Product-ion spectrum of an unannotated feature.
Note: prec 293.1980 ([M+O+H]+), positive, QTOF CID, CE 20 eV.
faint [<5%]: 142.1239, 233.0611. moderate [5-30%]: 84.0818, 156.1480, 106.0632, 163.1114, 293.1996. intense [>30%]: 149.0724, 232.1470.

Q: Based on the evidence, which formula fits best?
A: C15H24N4O
Q: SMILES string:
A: CC(NC(=O)N1CCCC(N(C)C)C1)c1ccccn1
Q: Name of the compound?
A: 3-(dimethylamino)-N-[1-(pyridin-2-yl)ethyl]piperidine-1-carboxamide
